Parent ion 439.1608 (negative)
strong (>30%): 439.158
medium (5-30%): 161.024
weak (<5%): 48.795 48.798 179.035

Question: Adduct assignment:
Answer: [M-H]-
Question: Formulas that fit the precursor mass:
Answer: C21H28O10 (-0.4 ppm), C13H30ClFN4O9 (-1.0 ppm), C22H30ClFN2O2S (-4.5 ppm); 103 CHNOPSFCl formulas within 5 ppm
Question: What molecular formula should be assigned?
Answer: C21H28O10
Question: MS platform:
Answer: Orbitrap ID-X
Question: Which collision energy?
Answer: 20% (normalized)
